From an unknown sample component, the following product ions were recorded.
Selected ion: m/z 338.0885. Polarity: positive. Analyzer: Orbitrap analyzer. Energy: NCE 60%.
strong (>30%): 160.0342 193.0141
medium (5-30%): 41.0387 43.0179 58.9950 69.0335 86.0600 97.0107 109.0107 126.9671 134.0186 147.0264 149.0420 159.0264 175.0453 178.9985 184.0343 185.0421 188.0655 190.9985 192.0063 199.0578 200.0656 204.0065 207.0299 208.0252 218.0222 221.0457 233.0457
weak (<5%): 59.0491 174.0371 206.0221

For [M+H]+ the neutral molecule weighs 338.0885 - 1.0073 = 337.0812.
Q: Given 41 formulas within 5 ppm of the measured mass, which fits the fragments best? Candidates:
C8H12F5N5O4 +0.8 ppm, 87%
C16H19NO3S2 +1.7 ppm, 100%
C12H15F3N3O3P +2.7 ppm, 89%
C10H20N5O2PS2 +4.8 ppm, 94%
C16H19NO3S2 accounts for the largest share of fragment intensity and is selected (+1.7 ppm, RDBE 8).
What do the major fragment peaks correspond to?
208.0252 C10H10NS2+, loss of C6H10O3
193.0141 C10H9S2+, loss of C6H11NO3
192.0063 C10H8S2+, loss of C6H12NO3
190.9985 C10H7S2+, loss of C6H13NO3
178.9985 C9H7S2+, loss of C7H13NO3
175.0453 C10H9NS+, loss of C6H11O3S
97.0107 C5H5S+, loss of C11H15NO3S
69.0335 C4H5O+, loss of C12H15NO2S2
43.0179 C2H3O+, loss of C14H17NO2S2
Correct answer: CC(=O)OC(C)(C)C(=O)NCCc1ccc(-c2cccs2)s1 with formula C16H19NO3S2
